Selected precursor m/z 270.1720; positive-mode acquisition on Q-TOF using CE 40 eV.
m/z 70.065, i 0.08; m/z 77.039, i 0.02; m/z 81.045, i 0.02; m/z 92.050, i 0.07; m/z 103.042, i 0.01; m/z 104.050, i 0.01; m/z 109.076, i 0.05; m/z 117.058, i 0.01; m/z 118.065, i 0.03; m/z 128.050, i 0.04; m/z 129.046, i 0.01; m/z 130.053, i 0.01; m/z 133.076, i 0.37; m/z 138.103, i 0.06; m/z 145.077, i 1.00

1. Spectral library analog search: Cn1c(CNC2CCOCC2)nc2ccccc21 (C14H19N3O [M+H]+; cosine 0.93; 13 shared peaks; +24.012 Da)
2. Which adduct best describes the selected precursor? [M+H]+
3. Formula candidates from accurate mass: C12H20FN5O (-1.7 ppm), C15H19N5 (+2.5 ppm), C11H24FNO5 (+3.2 ppm), C11H25ClFN3O (-8.5 ppm); 10 CHNOPSFCl formulas within 10 ppm
4. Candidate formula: C15H19N5
5. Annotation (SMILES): CC(Cn1cccn1)NCc1nc2ccccc2n1C
